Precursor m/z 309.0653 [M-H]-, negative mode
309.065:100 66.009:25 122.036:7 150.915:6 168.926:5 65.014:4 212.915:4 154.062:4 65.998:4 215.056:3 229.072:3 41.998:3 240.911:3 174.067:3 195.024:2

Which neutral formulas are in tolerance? C13H15FN4S2 (+1.2 ppm), C12H14N4O4S (-3.2 ppm), C10H19ClF3O3P (+4.3 ppm); 34 CHNOPSFCl formulas within 5 ppm. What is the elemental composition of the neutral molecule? C12H14N4O4S. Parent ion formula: C12H13N4O4S-. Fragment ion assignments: 154.062 C6H8N3O2-, 122.036 C5H4N3O-. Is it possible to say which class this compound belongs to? Benzenesulfonamides. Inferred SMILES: COc1cc(NS(=O)(=O)c2ccc(N)cc2)nc(OC)n1. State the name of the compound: sulfadimethoxine. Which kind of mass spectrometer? Orbitrap ID-X. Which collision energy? NCE 20/45/60 merged.
